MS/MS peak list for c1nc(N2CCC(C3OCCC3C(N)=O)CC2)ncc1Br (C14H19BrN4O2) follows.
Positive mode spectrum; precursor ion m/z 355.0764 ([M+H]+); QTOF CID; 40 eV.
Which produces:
Large [>30%]: m/z 185.967
Medium [5-30%]: m/z 79.054 91.055 119.086 135.082 152.108 170.118 199.983 252.013 338.051
Ion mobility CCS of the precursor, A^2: 168.2
